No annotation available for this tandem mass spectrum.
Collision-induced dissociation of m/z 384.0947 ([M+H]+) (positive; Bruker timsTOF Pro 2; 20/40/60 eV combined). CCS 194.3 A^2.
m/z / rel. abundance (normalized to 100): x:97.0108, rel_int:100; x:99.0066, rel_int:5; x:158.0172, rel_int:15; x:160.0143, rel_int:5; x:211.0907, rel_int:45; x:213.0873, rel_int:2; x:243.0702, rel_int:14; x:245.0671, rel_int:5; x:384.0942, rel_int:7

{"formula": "C17H19ClFN3O2S", "groups": "amide, tertiary amine, benzene ring, thiophene, aryl fluoride, aryl chloride", "smiles": "N(C(=O)CN(CC)CC(=O)NCc1cccs1)c1cc(Cl)ccc1F"}
